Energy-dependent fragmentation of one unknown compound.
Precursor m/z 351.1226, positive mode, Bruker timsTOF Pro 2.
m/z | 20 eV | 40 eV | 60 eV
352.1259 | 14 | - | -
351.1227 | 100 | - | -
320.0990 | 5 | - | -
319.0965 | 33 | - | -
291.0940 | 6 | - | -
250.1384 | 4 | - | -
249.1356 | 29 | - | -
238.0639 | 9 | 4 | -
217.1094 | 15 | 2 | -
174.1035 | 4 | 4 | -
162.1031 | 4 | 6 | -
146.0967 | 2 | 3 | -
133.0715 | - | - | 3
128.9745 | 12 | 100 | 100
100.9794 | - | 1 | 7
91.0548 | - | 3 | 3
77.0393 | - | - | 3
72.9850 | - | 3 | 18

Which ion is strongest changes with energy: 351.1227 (C16H20ClN4O3+) at the low end, 128.9745 (C5H2ClO2+) at the high end.
adduct	[M+H]+
formula	C16H19ClN4O3
smiles	n1c(COC)n[nH]c1C1CN(C(=O)c2ccc(Cl)o2)CC1C1CC1
